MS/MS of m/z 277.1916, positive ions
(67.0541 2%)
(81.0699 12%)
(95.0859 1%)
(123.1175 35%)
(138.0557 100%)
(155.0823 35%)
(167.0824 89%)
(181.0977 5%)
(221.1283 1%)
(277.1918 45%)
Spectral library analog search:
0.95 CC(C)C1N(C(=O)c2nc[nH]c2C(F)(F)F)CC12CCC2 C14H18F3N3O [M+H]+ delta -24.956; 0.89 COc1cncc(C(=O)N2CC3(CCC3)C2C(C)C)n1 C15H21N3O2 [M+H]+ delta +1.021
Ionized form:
[M+H]+
Possible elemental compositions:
C16H24N2O2 (+2.0 ppm), C13H25FN2O3 (-2.2 ppm), C11H25ClN6 (+5.1 ppm), C9H21FN8O (+7.6 ppm); 7 CHNOPSFCl formulas within 10 ppm
From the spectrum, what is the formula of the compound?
C16H24N2O2
Interpreted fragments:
167.0824 C8H11N2O2+, 155.0823 C7H11N2O2+, 138.0557 C7H8NO2+, 123.1175 C9H15+, 81.0699 C6H9+
Groups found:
amide
Predicted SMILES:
CCc1nc(C(=O)N2CC3(CCC3)C2C(C)C)c(C)o1
State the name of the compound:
2-(2-ethyl-5-methyl-1,3-oxazole-4-carbonyl)-1-(propan-2-yl)-2-azaspiro[3.3]heptane
Which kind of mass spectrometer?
Bruker timsTOF Pro 2
Collision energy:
20 eV
Collision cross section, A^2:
165.7
